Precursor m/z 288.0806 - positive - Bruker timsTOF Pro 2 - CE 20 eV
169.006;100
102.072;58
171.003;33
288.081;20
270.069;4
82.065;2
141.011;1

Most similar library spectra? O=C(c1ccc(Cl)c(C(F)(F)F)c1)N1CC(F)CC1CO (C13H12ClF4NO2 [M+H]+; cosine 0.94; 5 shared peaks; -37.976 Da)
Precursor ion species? [M+H]+
Enter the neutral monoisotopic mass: 287.0724
Which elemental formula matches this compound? C13H15ClFNO3
Fragment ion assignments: 270.069 C13H14ClFNO2+, 102.072 C5H9FN+
Common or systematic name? [(2S,4S)-1-(4-chloro-3-methoxybenzoyl)-4-fluoropyrrolidin-2-yl]methanol
Give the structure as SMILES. COc1cc(C(=O)N2CC(F)CC2CO)ccc1Cl
